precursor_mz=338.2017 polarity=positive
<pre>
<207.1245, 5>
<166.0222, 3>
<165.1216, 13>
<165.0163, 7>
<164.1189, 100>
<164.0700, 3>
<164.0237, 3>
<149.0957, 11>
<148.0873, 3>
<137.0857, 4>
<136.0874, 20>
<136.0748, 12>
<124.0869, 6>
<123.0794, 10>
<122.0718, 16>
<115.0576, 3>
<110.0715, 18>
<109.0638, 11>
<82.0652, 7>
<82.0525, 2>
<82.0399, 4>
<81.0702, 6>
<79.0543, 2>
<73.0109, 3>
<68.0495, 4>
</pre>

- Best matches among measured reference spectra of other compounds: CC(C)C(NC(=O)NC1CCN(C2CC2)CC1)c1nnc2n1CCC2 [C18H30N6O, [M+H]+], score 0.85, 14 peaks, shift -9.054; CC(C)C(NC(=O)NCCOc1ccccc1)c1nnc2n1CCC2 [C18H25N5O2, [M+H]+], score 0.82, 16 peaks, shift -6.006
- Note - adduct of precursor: [M+H]+
- Monoisotopic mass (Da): 337.1936
- What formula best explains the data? C16H27N5OS
- What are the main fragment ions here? 164.1189 C9H14N3+, 136.0874 C7H10N3+, 136.0748 C8H10NO+, 122.0718 C6H8N3+, 110.0715 C5H8N3+, 109.0638 C7H9O+, 82.0652 C5H8N+, 81.0702 C6H9+
- Molecular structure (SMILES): CC1CN(C(=O)NC(c2nnc3n2CCC3)C(C)C)CC(C)S1
- Give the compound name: 2,6-dimethyl-N-(2-methyl-1-{5H,6H,7H-pyrrolo[2,1-c][1,2,4]triazol-3-yl}propyl)thiomorpholine-4-carboxamide
- Instrument: Bruker timsTOF Pro 2
- Collision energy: 60 eV
- Collision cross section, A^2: 184.6
